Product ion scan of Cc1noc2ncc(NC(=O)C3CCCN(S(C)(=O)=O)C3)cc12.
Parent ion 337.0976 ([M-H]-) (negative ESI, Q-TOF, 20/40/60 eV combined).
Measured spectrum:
- short (≤ 5 %): 218.094 [C11H12N3O2-], 296.072 [C12H14N3O4S-]
- medium (5–30 %): 132.020 [C6H2N3O-], 133.028, 259.120 [C13H15N4O2-]
- tall (> 30 %): 160.015 [C7H2N3O2-], 243.090 [C12H11N4O2-], 322.074 [C13H14N4O4S-], 337.098 [C14H17N4O4S-]
CCS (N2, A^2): 178.2
